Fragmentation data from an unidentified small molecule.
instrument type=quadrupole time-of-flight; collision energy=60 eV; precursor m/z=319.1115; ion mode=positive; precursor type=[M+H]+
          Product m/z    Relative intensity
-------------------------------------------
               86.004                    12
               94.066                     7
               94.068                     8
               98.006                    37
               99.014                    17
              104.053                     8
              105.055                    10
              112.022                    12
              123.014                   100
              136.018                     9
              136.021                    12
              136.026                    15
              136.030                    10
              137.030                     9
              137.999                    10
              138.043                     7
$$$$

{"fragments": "136.021 C7H6NS+, 123.014 C6H5NS+, 112.022 C5H6NS+, 99.014 C4H5NS+, 98.006 C4H4NS+", "formula": "C16H18N2O3S", "groups": "amide; phenol; benzene ring; thiazole", "smiles": "O=C(NCCc1cccc(O)c1)c1cnc(C2CCCO2)s1"}
